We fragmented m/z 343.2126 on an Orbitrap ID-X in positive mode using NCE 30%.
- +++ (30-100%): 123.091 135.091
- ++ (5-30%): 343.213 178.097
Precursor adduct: [M+H]+. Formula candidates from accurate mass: C9H24F2N10O2 (+0.4 ppm), C19H26N4O2 (-0.7 ppm), C14H27ClN8 (+1.8 ppm), C16H27FN4O3 (-4.1 ppm); 17 CHNOPSFCl formulas within 5 ppm. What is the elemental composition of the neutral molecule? C19H26N4O2. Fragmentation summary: 178.097 C9H12N3O+; 135.091 C8H11N2+; 123.091 C7H11N2+. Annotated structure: C(C)CCOc1ccc(NC(=O)NCc2cnn3c2CCCC3)cc1.
